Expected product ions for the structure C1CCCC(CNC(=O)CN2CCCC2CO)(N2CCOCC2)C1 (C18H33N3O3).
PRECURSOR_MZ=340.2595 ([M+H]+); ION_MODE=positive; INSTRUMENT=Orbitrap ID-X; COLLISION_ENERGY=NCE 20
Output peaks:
ABUNDANT (over 30%): 253.1911; 340.2591 | LESS ABUNDANT (5 to 30%): 114.0914; 199.1804 | LOW ABUNDANCE (up to 5%): 322.2494
